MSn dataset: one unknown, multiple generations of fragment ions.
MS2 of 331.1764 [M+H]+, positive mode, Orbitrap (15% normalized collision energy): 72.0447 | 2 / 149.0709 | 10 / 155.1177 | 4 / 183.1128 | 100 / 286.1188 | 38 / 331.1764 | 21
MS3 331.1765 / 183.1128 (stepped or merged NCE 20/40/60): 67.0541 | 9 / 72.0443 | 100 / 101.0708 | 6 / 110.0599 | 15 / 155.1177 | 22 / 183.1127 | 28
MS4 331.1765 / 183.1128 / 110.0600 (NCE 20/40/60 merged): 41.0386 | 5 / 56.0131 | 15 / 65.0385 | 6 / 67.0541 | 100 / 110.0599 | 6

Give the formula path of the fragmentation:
C17H23N4O3+, minus C8H8N2O gives C9H15N2O2+, minus C3H7NO gives C6H8NO+
1. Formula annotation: C17H22N4O3
2. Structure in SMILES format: CN(C)C(=O)N1CCC(C(=O)N(C)c2nc3ccccc3o2)CC1
